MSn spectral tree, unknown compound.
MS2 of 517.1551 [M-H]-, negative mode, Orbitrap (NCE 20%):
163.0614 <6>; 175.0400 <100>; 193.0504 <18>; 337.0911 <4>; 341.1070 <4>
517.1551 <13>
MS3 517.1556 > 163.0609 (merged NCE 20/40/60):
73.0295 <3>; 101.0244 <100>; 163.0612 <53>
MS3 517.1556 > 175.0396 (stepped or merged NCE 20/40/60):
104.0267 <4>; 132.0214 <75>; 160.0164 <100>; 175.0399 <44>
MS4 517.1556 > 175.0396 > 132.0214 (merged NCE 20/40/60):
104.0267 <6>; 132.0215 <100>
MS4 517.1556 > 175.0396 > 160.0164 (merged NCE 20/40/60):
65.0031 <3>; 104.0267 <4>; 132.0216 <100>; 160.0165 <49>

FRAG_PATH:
C22H29O14- -(C16H18O9)-> C6H11O5-
C22H29O14- -(C12H22O11)-> C10H7O3- -(C2H3O)-> C8H4O2-
C22H29O14- -(C12H22O11)-> C10H7O3- -(CH3)-> C9H4O3-
{"formula": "C22H30O14", "class": "Phenylpropanoids and polyketides > Cinnamic acids and derivatives > Hydroxycinnamic acids and derivatives", "np_class": "Shikimates and Phenylpropanoids; Phenylpropanoids (C6-C3); Cinnamic acids and derivatives", "smiles": "COc1cc(C=CC(=O)OC2C(O)C(CO)OC2(CO)OC2OC(CO)C(O)C(O)C2O)ccc1O", "name": "Sibiricose A5", "reported_from": "Polygala tenuifolia, Polygala sibirica and others"}
